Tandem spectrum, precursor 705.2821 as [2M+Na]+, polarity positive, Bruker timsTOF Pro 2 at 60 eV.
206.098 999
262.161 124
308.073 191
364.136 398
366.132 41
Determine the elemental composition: C17H24FNO3S. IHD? 6. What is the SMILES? CC(C)(C)N(CCS(C)(=O)=O)C(=O)C1CC1c1ccccc1F.
